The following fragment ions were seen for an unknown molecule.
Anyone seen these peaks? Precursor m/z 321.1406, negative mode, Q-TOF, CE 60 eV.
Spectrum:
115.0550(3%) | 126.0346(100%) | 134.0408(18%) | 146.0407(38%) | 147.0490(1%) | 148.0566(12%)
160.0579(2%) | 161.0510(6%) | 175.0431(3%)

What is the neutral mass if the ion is [M-H]-? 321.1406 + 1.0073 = 322.1479 Da.
Considering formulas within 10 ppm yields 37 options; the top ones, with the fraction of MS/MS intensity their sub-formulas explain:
C20H19FN2O -0.8 ppm, 99%
C13H16F2N8 +4.0 ppm, 97%
C17H20F2N2O2 -4.4 ppm, 100%
Coverage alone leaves C20H19FN2O and C17H20F2N2O2 tied. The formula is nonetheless C20H19FN2O (-0.8 ppm, RDBE 12).
Product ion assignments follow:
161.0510 C9H6FN2-, loss of C11H12O
148.0566 C9H7FN-, loss of C11H11NO
146.0407 C9H5FN-, loss of C11H13NO
134.0408 C8H5FN-, loss of C12H13NO
126.0346 C9H4N-, loss of C11H14FNO
Suggested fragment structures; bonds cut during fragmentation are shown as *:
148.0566 *Cc1c[nH]c2ccc(F)cc12
146.0407 *Cc1c[nH]c2ccc(F)cc12
134.0408 *c1c[nH]c2ccc(F)cc12
126.0346 *Cc1c[nH]c2ccc(*)cc12
The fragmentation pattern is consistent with O=C(Cc1c[nH]c2ccc(F)cc12)NCC1(c2ccccc2)CC1, formula C20H19FN2O.
